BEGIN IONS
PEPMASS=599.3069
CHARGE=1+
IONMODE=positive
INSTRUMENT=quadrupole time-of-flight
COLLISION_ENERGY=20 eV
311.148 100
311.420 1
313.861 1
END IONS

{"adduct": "[2M+Na]+", "formula": "C15H20N4O2", "precursor_ion": "C30H40N8NaO4+"}
